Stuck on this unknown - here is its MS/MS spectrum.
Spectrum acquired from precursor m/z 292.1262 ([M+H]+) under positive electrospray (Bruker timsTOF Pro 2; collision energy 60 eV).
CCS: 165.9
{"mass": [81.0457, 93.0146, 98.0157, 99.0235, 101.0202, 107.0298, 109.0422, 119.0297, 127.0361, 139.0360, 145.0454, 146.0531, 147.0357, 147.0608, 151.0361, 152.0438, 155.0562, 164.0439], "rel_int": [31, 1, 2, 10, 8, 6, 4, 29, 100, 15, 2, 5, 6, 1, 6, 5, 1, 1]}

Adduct [M+H]+ -> M = 292.1262 - 1.0073 = 291.1189 Da
Formula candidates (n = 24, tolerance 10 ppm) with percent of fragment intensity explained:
C12H16F3N3O2 -1.8 ppm, 62%
C15H15F2N3O +2.1 ppm, 84%
C8H12F3N9 +7.4 ppm, 77%
C12H19F2N3OS -9.5 ppm, 61%
Result: C15H15F2N3O explains the most MS/MS signal at +2.1 ppm, RDBE 9.
What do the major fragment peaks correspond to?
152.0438 C9H6F2+, loss of C6H10N3O
151.0361 C9H5F2+, loss of C6H11N3O
139.0360 C8H5F2+, loss of C7H11N3O
127.0361 C7H5F2+, loss of C8H11N3O
119.0297 C8H4F+, loss of C7H12FN3O
Bond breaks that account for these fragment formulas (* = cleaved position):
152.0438 *C1(c2ccc(F)cc2F)CC1
151.0361 *C1(c2ccc(F)cc2F)CC1
Assigned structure C1(CNC(=O)Cc2ccn[nH]2)(c2ccc(F)cc2F)CC1; molecular formula C15H15F2N3O.
